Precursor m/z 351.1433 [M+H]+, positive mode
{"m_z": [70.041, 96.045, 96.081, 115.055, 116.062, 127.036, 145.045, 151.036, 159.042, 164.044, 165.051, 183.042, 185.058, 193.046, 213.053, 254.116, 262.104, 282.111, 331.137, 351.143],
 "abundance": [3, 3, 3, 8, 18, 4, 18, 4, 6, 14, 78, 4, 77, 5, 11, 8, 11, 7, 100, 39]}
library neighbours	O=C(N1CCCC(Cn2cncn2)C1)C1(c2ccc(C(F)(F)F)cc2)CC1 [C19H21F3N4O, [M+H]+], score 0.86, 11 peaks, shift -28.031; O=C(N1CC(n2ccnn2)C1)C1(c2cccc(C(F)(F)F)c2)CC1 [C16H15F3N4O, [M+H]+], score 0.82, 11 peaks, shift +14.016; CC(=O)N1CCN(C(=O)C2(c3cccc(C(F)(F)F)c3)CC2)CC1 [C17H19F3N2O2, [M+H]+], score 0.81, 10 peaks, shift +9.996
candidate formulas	C9H19ClF4N8 (+0.8 ppm), C17H17F3N4O (+1.6 ppm), C19H26O2S2 (-4.0 ppm), C17H22F4OS (+9.4 ppm), C15H25ClFN2O2P (+9.7 ppm); 75 CHNOPSFCl formulas within 10 ppm
formula	C17H17F3N4O
fragments	331.137 C17H17F2N4O+, 213.053 C11H8F3O+, 185.058 C10H8F3+, 165.051 C10H7F2+, 145.045 C10H6F+
smiles	O=C(N1CCC(n2cncn2)C1)C1(c2ccc(C(F)(F)F)cc2)CC1
name	1-(1-{1-[4-(trifluoromethyl)phenyl]cyclopropanecarbonyl}pyrrolidin-3-yl)-1H-1,2,4-triazole
instrument	Bruker timsTOF Pro 2
collision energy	20/40/60 eV combined
ccs	171.4
